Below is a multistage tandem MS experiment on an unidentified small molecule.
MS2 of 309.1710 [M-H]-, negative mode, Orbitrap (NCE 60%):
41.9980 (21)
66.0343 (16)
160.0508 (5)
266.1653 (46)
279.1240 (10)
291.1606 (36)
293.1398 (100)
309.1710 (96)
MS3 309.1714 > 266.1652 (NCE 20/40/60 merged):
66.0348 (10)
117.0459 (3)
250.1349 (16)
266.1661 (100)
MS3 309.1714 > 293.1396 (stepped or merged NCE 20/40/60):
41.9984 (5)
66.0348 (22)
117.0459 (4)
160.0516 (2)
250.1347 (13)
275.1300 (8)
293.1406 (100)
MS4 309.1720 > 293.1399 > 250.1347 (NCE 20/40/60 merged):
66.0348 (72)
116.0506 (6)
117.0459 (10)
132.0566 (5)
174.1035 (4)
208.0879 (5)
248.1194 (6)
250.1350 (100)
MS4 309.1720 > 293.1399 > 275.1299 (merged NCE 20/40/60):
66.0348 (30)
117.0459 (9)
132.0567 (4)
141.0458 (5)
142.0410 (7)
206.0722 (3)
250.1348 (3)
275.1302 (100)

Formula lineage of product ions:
C18H21N4O- -(CHNO)-> C17H20N3-
C18H21N4O- -(CH4)-> C17H17N4O- -(CHNO)-> C16H16N3-
C18H21N4O- -(CH4)-> C17H17N4O- -(H2O)-> C17H15N4-
- What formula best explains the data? C18H22N4O
- Any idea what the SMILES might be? CC(C)(C)c1cc(Nc2ccc(C(N)=O)cc2)nc(C2CC2)n1
